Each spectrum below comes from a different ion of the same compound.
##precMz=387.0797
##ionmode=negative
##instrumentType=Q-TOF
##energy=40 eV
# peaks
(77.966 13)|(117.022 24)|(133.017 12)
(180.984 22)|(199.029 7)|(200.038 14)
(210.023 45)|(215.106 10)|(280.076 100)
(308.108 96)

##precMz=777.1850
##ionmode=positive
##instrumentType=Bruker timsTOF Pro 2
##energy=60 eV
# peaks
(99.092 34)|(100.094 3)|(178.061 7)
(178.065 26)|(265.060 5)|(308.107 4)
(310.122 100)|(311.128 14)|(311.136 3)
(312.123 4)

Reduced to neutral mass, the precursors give 388.0870 from 387.0797 as [M-H]-, 388.0889 from 777.1850 as [2M+H]+.
{"formula": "C14H20N4O5S2", "fragments": "from the [M-H]- precursor, 308.108 C14H18N3O3S-, 280.076 C12H14N3O3S-, 210.023 C9H8NO3S-, 77.966 NO2S-", "smiles": "CCS(=O)(=O)c1ccc2oc(CN3CCN(S(N)(=O)=O)CC3)nc2c1"}
